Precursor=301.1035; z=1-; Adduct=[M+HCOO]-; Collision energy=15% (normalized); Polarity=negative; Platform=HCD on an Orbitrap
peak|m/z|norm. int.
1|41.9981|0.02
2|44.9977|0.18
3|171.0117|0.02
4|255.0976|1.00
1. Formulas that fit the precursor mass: C11H16N2O5 (-2.4 ppm), C12H17FN2OS (+2.9 ppm), C17H14F2 (-4.1 ppm), C11H19ClF2O2 (+4.4 ppm); 10 CHNOPSFCl formulas within 5 ppm
2. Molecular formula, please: C11H16N2O5
3. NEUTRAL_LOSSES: CH2O2 (formic acid from the adduct) to 255.0976
4. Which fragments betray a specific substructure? 41.9981 = cyanate
5. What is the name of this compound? edoxudine
6. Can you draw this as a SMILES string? n1(C2CC(O)C(CO)O2)cc(CC)c(=O)[nH]c1=O
